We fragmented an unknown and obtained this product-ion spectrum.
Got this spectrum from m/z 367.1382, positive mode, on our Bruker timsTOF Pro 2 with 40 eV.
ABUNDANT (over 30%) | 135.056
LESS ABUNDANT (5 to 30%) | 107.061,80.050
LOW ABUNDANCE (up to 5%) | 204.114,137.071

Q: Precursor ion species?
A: [M+H]+
Q: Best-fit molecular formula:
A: C17H17F3N4O2
Q: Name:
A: N-methyl-5-(3-{[5-(trifluoromethyl)pyridin-2-yl]oxy}pyrrolidine-1-carbonyl)pyridin-2-amine
Q: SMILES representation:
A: CNc1ccc(C(=O)N2CCC(Oc3ccc(C(F)(F)F)cn3)C2)cn1
